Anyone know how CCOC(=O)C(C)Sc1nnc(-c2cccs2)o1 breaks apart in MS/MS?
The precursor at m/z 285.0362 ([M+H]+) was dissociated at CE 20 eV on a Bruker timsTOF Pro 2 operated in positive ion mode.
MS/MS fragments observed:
moz: [102.0013,108.9987,110.0062,110.9904,123.0018,123.0270,150.9965,179.0281,184.9846,238.9947,257.0054,285.0369]
h: [2,2,2,42,4,5,30,100,17,6,2,30]
label: [null,null,null,null,"C5H3N2S+",null,"C6H3N2OS+",null,"C6H5N2OS2+","C9H7N2O2S2+","C9H9N2O3S2+","C11H13N2O3S2+"]
